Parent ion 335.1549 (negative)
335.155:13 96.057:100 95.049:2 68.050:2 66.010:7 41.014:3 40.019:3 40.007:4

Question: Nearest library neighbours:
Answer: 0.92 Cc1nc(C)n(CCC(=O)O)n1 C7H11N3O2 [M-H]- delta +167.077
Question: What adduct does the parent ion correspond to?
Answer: [M-H]-
Question: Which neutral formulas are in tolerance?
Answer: C10H23F3N4O5 (+0.4 ppm), C16H24N4O2S (+0.5 ppm), C16H21F5N2 (-0.9 ppm), C14H29N2O3PS (-4.4 ppm); 20 CHNOPSFCl formulas within 5 ppm
Question: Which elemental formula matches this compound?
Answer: C16H24N4O2S
Question: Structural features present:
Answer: sulfonamide; benzene ring
Question: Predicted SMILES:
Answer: Cc1cc(C)c(S(=O)(=O)NCC(C)n2nc(C)nc2C)c(C)c1
Question: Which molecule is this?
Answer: N-[2-(3,5-dimethyl-1H-1,2,4-triazol-1-yl)propyl]-2,4,6-trimethylbenzenesulfonamide
Question: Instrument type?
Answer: Orbitrap ID-X, MSn scans merged into one pseudo-MS2
Question: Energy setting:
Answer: merged NCE 20/30/40/60
